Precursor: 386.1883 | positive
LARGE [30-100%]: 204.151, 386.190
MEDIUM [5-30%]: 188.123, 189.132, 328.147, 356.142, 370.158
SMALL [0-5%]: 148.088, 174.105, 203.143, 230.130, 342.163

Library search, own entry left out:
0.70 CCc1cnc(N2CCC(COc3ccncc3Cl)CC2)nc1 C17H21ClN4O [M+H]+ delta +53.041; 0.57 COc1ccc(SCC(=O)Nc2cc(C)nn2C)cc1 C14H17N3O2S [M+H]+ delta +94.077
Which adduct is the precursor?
[M+H]+
Exact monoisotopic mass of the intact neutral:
385.1802
Elemental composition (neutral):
C21H24FN3O3
Loss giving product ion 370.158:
CH4
Structure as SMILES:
Cn1c(C(C)(C)C)nc2cc(NC(=O)c3c(F)ccc(OC)c3OC)ccc21
Instrument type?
Bruker timsTOF Pro 2
Collision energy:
20/40/60 eV combined
Collision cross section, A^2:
202.1
